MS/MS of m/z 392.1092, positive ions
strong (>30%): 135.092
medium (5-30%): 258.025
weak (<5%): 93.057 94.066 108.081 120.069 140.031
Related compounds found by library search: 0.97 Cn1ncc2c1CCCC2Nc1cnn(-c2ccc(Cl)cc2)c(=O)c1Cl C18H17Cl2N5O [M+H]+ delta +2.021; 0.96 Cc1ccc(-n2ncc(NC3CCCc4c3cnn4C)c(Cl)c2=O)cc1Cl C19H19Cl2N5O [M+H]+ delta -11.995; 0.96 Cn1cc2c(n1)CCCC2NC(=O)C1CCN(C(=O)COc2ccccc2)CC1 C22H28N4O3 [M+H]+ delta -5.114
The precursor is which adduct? [M+H]+
What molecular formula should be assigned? C18H16ClF2N5O
Which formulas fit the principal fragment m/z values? 258.025 C10H7ClF2N3O+; 94.066 C6H8N+
Product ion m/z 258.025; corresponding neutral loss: C8H10N2
RDBE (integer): 12
Detected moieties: benzene ring; pyrazole; aryl fluoride; aryl chloride
Compound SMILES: Cn1ncc2c1CCCC2Nc1cnn(-c2ccc(F)cc2F)c(=O)c1Cl
Instrument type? Bruker timsTOF Pro 2
Energy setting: 20/40/60 eV combined
CCS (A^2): 191.2
